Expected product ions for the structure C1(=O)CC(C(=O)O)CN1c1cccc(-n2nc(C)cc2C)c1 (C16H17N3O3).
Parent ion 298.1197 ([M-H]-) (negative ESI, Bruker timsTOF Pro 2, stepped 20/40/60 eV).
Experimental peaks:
m/e  Abund  Annotation
95.0613  21  C5H7N2-
99.0085  436  C4H3O3-
186.1040  191  C11H12N3-
212.0815  25  C12H10N3O-
254.1302  999  C15H16N3O-
268.1098  141  C15H14N3O2-
298.1208  533  C16H16N3O3-
